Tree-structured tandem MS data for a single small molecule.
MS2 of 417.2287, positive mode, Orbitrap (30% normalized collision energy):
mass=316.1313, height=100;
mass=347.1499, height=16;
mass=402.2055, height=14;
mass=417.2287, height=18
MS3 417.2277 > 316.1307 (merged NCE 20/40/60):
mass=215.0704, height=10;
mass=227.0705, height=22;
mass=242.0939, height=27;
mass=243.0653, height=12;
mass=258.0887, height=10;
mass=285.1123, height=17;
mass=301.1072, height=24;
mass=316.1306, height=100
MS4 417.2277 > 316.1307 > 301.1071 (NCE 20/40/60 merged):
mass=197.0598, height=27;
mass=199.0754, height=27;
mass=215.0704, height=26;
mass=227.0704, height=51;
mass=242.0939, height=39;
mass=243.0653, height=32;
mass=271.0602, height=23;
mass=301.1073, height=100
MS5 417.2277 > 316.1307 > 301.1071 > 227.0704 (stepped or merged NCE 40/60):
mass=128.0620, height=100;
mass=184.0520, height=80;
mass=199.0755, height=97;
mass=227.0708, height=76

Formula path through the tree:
C24H33O6+ -(C6H13O)-> C18H20O5+ -(CH3)-> C17H17O5+
{"adduct": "[M+H]+", "formula": "C24H32O6", "name": "schisandrin A", "smiles": "COc1cc2c(c(OC)c1OC)-c1c(cc(OC)c(OC)c1OC)CC(C)C(C)C2", "main_genus": "Schisandra"}
